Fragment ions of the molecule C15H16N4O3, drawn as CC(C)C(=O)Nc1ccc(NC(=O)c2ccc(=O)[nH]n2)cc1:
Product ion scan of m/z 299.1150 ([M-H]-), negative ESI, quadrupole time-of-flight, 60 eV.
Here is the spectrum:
strong (>30%): 95.024 [C4H3N2O-] 133.041 [C7H5N2O-]
medium (5-30%): 92.999 106.053 107.037 130.053 177.103 [C10H13N2O-] 203.082 [C11H11N2O2-]
weak (<5%): 105.045 [C6H5N2-]
Ion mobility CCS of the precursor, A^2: 193.1
